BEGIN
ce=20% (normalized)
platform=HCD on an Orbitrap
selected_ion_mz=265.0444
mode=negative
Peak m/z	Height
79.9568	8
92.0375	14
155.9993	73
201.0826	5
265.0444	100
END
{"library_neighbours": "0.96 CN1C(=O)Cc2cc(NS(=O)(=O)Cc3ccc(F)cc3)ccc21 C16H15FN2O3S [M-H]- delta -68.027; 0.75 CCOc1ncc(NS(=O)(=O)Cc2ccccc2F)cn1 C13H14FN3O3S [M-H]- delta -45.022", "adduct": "[M-H]-", "candidate_formulas": "C7H12ClFN6S (0.0 ppm), C15H10N2OS (+1.1 ppm), C6H14Cl2F2N4O (+1.5 ppm), C7H11F5N2OS (+1.7 ppm), C12H11FN2O2S (-3.2 ppm); 15 CHNOPSFCl formulas within 5 ppm", "formula": "C12H11FN2O2S", "fragments": "155.9993 C5H4N2O2S-, 92.0375 C5H4N2-", "smiles": "O=S(=O)(Cc1ccc(F)cc1)Nc1cccnc1"}
